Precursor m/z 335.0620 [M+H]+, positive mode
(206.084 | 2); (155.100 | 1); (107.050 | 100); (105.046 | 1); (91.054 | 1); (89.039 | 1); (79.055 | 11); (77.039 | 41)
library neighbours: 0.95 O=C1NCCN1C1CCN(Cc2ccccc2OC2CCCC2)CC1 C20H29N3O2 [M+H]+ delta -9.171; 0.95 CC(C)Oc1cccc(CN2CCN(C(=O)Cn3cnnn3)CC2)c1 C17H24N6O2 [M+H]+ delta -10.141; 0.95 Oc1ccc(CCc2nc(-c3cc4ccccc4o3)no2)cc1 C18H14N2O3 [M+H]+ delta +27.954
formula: C16H15ClN2O2S
fragments: 79.055 C6H7+; 77.039 C6H5+
groups: sulfone, aniline nitrogen, nitrile, benzene ring, aryl chloride
smiles: CCS(=O)(=O)c1ccc(CNc2c(Cl)cccc2C#N)cc1
instrument: Bruker timsTOF Pro 2
collision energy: 60 eV
ccs: 180.6
